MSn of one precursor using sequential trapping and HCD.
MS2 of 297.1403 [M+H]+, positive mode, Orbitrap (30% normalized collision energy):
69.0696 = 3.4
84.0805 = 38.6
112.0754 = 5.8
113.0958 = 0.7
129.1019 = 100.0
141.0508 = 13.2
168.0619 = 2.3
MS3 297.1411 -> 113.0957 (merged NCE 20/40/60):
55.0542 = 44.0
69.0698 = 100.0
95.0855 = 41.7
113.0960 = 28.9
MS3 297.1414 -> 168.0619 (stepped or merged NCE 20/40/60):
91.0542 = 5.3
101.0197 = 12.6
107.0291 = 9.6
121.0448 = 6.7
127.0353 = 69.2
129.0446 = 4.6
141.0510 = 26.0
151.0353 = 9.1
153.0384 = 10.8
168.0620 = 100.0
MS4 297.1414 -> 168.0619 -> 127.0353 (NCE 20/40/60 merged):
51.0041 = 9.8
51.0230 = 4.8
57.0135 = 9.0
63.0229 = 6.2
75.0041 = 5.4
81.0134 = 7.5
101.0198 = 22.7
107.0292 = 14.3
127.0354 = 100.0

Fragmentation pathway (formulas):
C15H19F2N2O2+ -(C6H11NO2)-> C9H8F2N+ -(C2H3N)-> C7H5F2+
Which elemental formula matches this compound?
C15H18F2N2O2
Predicted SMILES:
O=C(CCc1cccc(F)c1F)NC1CCCCNC1=O
